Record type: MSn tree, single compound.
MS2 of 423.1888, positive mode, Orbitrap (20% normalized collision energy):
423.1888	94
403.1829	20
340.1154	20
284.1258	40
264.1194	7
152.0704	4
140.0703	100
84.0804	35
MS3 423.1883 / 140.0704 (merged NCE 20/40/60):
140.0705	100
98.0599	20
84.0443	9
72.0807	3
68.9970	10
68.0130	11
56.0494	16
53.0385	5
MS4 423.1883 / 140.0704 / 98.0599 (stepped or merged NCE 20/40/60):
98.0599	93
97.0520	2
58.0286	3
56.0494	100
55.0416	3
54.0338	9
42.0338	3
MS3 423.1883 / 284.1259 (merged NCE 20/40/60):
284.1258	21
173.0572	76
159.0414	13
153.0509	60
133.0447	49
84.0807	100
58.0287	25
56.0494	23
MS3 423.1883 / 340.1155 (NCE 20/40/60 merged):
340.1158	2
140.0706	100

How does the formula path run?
C22H26F3N2O3+, minus C15H16F3NO gives C7H10NO2+, minus C2H2O gives C5H8NO+
C22H26F3N2O3+, minus C7H9NO2 gives C15H17F3NO+
1. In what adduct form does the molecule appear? [M+H]+
2. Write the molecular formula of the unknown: C22H25F3N2O3
3. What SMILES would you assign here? Cc1cc(OC2CCN(C(=O)CCc3ccc(C(F)(F)F)cc3)CC2)cc(=O)n1C
